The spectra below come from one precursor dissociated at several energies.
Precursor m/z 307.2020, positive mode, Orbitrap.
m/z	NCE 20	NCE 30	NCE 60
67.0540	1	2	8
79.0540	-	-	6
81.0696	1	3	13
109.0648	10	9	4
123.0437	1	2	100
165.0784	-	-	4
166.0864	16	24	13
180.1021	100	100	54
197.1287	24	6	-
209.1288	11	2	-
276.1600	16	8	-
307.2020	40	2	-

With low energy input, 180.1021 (C10H14NO2+) is the prominent product ion; with high energy input, 123.0437 (C7H7O2+) is.
1. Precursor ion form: [M+H]+
2. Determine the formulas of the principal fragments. 276.1600 C16H22NO3+; 209.1288 C11H17N2O2+; 197.1287 C10H17N2O2+; 180.1021 C10H14NO2+; 166.0864 C9H12NO2+; 123.0437 C7H7O2+; 109.0648 C7H9O+; 81.0696 C6H9+
3. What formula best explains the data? C17H26N2O3
4. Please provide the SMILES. CCc1ccc(C(=O)N2CCN(C)C3(CCOCC3)CC2)o1
